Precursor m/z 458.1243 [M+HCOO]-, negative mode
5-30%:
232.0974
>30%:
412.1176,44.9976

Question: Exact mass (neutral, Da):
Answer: 413.1255
Question: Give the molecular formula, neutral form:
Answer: C20H20ClN5O3
Question: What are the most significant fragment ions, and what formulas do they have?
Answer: 412.1176 C20H19ClN5O3-; 44.9976 CHO2-
Question: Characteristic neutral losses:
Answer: CH2O2 (formic acid from the adduct) to 412.1176
Question: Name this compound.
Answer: N-[(2H-1,3-BENZODIOXOL-5-YL)METHYL]-1-{8-CHLORO-[1,2,4]TRIAZOLO[4,3-A]PYRIDIN-3-YL}PIPERIDINE-3-CARBOXAMIDE
Question: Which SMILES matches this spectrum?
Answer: c1cc(Cl)c2nnc(N3CCCC(C(=O)NCc4ccc5c(c4)OCO5)C3)n2c1
Question: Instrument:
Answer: Orbitrap ID-X
Question: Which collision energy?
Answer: NCE 20%
